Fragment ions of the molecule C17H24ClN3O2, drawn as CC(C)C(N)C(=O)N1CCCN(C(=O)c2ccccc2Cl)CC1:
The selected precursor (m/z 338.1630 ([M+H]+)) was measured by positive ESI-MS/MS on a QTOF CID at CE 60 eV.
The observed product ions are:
mz abundance
72.0813 167
75.0234 32
111.0005 305
138.9954 999
Ion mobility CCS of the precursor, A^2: 173.5
